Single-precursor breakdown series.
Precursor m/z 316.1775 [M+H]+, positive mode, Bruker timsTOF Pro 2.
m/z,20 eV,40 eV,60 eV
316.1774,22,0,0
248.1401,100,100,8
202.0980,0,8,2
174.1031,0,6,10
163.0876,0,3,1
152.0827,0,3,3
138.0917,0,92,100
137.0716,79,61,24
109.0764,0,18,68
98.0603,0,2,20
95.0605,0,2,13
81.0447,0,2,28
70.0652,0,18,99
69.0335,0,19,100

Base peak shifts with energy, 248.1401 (C13H18N3O2+) first, then 138.0917 (C8H12NO+) at the top of the ramp.
Q: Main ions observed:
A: 248.1401 C13H18N3O2+, 138.0917 C8H12NO+, 137.0716 C7H9N2O+, 109.0764 C6H9N2+, 98.0603 C5H8NO+, 95.0605 C5H7N2+, 81.0447 C4H5N2+, 70.0652 C4H8N+
Q: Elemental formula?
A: C16H21N5O2
Q: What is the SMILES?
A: O=C(CCCn1cccn1)N1CCCC1c1noc(C2CC2)n1
